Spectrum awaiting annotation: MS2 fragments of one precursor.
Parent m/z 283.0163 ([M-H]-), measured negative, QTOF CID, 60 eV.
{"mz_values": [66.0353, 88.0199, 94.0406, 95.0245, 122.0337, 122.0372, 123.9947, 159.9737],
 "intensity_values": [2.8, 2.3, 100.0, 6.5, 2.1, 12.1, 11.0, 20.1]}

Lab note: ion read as [M-H]-, so M = 283.0163 + 1.0073 = 284.0236 Da.
59 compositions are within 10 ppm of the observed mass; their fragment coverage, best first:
C6H7ClF2N6O3 -0.2 ppm, 100%
C7H13N2O6PS +1.3 ppm, 100%
C9H8F4N2O2S -2.4 ppm, 100%
C8H9N6O2PS -3.4 ppm, 100%
C11H10Cl2N4O +1.4 ppm, 99%
Rather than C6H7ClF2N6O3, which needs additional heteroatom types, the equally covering C11H10Cl2N4O is selected (+1.4 ppm, RDBE 8).
Product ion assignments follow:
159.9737 C6H4Cl2N-, loss of C5H5N3O
123.9947 C6H3ClN-, loss of C5H6ClN3O
94.0406 C4H4N3-, loss of C7H5Cl2NO
The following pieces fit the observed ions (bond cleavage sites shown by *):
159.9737 *Nc1ccc(Cl)c(Cl)c1
94.0406 *CCc1nnc[nH]1
This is N-(3,4-dichlorophenyl)-3-(4H-1,2,4-triazol-3-yl)propanamide (C11H10Cl2N4O): O=C(CCc1nnc[nH]1)Nc1ccc(Cl)c(Cl)c1
